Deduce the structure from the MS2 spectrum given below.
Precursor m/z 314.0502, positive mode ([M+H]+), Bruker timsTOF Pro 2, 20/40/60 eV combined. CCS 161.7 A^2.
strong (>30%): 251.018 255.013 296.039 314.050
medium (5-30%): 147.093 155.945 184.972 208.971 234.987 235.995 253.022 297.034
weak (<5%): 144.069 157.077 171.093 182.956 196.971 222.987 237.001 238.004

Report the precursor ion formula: C12H17BrN3O2+
Write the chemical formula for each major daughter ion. 296.039 C12H15BrN3O+, 255.013 C10H12BrN2O+, 251.018 C11H12BrN2+, 184.972 C6H6BrN2+, 155.945 C5H3BrN+
Which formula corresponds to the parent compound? C12H16BrN3O2
Molecule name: 2-[1-(5-bromopyridin-3-yl)-3-hydroxypiperidin-3-yl]acetamide
Structure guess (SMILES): C1(O)(CC(N)=O)CCCN(c2cncc(Br)c2)C1
